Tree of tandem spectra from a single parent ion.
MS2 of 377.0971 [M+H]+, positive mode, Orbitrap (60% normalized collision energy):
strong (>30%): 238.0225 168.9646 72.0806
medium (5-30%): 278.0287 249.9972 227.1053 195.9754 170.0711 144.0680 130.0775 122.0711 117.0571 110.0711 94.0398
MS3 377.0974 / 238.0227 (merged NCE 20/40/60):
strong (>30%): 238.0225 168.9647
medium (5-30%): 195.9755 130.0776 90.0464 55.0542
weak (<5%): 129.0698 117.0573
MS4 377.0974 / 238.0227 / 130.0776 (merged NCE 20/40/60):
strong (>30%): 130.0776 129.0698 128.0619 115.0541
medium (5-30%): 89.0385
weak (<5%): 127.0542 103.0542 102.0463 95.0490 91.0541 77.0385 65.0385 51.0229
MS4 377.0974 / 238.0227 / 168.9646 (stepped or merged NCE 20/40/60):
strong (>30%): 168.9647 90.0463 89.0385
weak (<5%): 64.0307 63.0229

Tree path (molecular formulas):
C17H22BrN4O+, minus C6H9N3O gives C11H13BrN+, minus C4H7N gives C7H6Br+
{"formula": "C17H21BrN4O", "smiles": "CCn1cc(NC(=O)C(c2ccc(Br)cc2)N2CCCC2)cn1"}
